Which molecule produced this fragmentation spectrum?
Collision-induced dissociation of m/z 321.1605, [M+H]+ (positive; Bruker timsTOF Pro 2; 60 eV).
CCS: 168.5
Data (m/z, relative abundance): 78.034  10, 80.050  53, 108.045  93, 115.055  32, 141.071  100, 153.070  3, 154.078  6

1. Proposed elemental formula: C20H20N2O2
2. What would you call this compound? N-[(2-ethoxypyridin-3-yl)methyl]-2-(naphthalen-1-yl)acetamide
3. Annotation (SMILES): CCOc1ncccc1CNC(=O)Cc1cccc2ccccc12
